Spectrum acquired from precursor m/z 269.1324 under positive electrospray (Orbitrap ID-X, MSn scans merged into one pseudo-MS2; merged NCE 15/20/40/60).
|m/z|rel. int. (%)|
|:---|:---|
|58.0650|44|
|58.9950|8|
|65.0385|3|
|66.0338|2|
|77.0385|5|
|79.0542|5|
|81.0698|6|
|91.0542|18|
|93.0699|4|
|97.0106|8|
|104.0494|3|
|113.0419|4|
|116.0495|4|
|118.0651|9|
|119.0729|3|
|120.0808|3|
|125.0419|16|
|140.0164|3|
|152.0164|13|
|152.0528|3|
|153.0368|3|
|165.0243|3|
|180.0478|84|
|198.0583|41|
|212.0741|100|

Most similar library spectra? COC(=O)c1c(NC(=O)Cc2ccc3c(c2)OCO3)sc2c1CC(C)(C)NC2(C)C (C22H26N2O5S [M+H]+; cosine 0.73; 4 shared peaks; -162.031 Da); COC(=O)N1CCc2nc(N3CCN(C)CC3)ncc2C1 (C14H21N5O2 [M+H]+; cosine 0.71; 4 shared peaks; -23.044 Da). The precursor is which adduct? [M+H]+. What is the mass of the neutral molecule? 268.1245. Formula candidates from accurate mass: C21H16 (-0.3 ppm), C10H21FN2O3S (-2.1 ppm), C13H20N2O2S (+2.1 ppm), C8H15F3N6O (-3.1 ppm), C11H25O3PS (-4.0 ppm); 11 CHNOPSFCl formulas within 5 ppm. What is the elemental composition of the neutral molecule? C13H20N2O2S. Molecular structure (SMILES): COC(=O)c1c(N)sc2c1CC(C)(C)NC2(C)C.
